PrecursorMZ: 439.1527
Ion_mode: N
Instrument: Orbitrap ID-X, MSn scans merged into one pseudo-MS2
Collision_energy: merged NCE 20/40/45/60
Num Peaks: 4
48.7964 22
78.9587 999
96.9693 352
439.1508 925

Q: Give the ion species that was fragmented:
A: [M-H]-
Q: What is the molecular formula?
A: C21H29O8P
Q: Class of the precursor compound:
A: Steroids and steroid derivatives / Pregnane steroids
Q: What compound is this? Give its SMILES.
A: CC12C=CC(=O)C=C1CCC1C2C(O)CC2(C)C1CCC2(O)C(=O)COP(=O)(O)O
Q: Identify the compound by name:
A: Prednisolone phosphate
